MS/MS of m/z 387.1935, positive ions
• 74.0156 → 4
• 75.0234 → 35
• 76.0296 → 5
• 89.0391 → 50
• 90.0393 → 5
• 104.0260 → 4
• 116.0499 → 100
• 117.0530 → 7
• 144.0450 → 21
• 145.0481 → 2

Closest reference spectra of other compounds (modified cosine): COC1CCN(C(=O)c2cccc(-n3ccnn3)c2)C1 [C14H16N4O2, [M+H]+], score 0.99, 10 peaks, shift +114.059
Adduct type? [M+H]+
What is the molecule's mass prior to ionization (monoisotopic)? 386.1855
Formulas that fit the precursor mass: C22H22N6O (+1.8 ppm), C18H27F5O3 (-4.7 ppm), C18H28ClFN4O2 (-5.8 ppm), C11H28Cl2N10O (+9.7 ppm); 82 CHNOPSFCl formulas within 10 ppm
Based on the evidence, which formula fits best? C22H22N6O
What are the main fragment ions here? 144.0450 C9H6NO+, 116.0499 C8H6N+, 89.0391 C7H5+, 75.0234 C6H3+, 74.0156 C6H2+
Canonical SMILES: N#Cc1ccc(CN2CCCN(C(=O)c3cccc(-n4ccnn4)c3)CC2)cc1
Name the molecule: 4-({4-[3-(1H-1,2,3-triazol-1-yl)benzoyl]-1,4-diazepan-1-yl}methyl)benzonitrile
Instrument: Bruker timsTOF Pro 2
Energy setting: 60 eV
CCS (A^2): 194.1
